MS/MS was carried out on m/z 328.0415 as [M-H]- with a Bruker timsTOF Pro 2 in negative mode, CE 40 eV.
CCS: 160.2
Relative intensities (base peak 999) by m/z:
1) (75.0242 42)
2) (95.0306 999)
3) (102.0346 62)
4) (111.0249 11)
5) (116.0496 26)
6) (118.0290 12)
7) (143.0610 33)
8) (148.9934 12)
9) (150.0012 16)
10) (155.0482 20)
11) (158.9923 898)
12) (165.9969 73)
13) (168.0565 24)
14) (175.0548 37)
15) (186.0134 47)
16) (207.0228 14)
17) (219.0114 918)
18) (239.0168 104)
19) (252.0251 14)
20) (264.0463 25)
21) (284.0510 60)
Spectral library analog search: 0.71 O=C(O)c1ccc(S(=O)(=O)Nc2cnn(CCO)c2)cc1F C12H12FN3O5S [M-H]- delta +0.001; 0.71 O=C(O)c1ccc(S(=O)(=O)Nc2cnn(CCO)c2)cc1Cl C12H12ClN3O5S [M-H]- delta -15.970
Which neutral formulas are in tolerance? C12H12FN3O5S (+1.8 ppm), C23H7NO2 (+3.3 ppm), C15H14F3NS2 (-9.7 ppm); 86 CHNOPSFCl formulas within 10 ppm
Molecular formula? C12H12FN3O5S
Annotated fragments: 165.9969 C7H4NO2S-; 158.9923 C6H4FO2S-; 95.0306 C6H4F-
Output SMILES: O=C(O)c1ccc(S(=O)(=O)Nc2cnn(CCO)c2)c(F)c1
